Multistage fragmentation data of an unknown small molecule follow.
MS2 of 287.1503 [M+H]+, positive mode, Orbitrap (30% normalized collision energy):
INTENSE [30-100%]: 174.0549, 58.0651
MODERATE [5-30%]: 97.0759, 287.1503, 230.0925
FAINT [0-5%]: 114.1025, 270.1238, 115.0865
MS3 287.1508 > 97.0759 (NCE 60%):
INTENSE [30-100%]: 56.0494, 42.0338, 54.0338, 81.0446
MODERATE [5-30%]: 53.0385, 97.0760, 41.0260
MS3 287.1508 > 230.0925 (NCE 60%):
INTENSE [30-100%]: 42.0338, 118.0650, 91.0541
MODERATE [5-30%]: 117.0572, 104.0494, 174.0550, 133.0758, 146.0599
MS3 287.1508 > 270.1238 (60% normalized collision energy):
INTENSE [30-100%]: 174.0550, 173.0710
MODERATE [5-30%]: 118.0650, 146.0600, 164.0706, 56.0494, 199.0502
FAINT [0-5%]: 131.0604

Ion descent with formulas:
C15H19N4O2+ -(C3H7N)-> C12H12N3O2+
C15H19N4O2+ -(H3N)-> C15H16N3O2+
Question: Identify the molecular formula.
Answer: C15H18N4O2
Question: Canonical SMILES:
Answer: o1nc(CC(C)NC)nc1-c1ccc2c(c1)CCC(=O)N2
